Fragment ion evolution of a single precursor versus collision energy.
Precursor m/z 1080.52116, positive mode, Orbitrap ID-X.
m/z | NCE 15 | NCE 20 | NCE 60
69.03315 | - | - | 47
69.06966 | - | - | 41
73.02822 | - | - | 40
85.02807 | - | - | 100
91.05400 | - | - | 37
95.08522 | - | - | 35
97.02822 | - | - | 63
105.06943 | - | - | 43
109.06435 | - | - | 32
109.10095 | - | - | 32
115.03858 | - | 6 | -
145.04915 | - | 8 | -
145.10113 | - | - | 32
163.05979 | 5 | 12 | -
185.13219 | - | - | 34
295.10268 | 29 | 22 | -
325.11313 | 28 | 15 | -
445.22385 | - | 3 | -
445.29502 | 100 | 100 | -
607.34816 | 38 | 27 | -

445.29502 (C27H41O5+) dominates at low energy and 85.02807 (C4H5O2+) at high energy.
Q: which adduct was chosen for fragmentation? [M+NH4]+
Peak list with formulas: 607.34816 C33H51O10+; 445.29502 C27H41O5+; 325.11313 C12H21O10+; 185.13219 C14H17+; 163.05979 C6H11O5+; 145.10113 C11H13+; 109.10095 C8H13+; 105.06943 C8H9+
Elemental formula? C50H78O24
Class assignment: Steroids and steroid derivatives / Steroidal glycosides
Q: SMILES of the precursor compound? CC1CCC2(OC1)OC1CC3C4CCC5CC(OC6OC(CO)C(OC7OC(CO)C(O)C(OC8OCC(O)C(O)C8O)C7OC7OC(CO)C(O)C(O)C7O)C(O)C6O)C(O)CC5(C)C4=CC(=O)C3(C)C1C2C
